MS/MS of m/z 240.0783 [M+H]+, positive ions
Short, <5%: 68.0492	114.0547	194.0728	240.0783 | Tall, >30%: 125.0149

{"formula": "C12H14ClNO2", "precursor_ion": "C12H15ClNO2+", "fragments": "125.0149 C7H6Cl+", "diagnostic_ions": "125.0149 = chlorobenzyl", "smiles": "O=C(O)C1CCCN1Cc1ccc(Cl)cc1", "instrument": "Orbitrap ID-X", "collision_energy": "30% (normalized)"}
